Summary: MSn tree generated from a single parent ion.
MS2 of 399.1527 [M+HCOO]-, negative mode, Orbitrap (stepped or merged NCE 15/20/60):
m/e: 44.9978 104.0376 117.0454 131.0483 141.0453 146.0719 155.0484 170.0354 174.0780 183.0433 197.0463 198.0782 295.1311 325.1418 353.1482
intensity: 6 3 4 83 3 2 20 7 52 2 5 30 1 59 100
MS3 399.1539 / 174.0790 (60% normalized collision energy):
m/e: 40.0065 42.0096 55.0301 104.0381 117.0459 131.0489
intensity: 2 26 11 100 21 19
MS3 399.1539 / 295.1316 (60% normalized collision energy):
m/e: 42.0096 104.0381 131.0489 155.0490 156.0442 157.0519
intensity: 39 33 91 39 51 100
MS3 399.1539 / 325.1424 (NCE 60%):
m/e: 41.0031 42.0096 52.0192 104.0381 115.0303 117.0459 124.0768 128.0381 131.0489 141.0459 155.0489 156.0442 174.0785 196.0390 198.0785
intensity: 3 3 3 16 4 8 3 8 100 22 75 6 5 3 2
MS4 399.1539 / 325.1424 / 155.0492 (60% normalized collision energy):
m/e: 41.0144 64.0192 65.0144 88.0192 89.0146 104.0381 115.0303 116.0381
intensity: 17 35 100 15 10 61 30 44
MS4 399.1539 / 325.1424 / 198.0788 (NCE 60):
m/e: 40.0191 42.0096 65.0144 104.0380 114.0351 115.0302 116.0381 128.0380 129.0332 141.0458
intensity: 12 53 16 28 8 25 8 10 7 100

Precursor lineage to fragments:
C17H19N8O4-, minus C9H11N3O4 gives C8H8N5-
1. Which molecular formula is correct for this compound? C16H18N8O2
2. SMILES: Cn1nnnc1-c1cccc(NC(=O)c2cn(CC3(C)COC3)nn2)c1
